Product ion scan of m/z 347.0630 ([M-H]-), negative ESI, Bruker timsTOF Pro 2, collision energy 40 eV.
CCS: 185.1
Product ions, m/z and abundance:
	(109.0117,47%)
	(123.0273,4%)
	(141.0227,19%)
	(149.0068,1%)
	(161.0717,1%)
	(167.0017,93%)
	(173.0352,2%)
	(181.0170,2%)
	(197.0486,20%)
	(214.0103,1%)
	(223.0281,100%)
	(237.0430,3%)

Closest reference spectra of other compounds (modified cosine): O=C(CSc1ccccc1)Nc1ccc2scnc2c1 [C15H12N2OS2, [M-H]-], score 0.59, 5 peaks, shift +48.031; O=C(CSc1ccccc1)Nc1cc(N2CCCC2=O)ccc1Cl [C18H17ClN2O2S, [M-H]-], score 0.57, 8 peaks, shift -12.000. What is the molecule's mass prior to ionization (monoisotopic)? 348.0699. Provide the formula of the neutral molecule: C17H17ClN2O2S. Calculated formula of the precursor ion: C17H16ClN2O2S-. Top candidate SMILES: CCC(=O)Nc1ccc(Cl)c(NC(=O)CSc2ccccc2)c1. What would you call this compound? N-{4-chloro-3-[2-(phenylsulfanyl)acetamido]phenyl}propanamide.
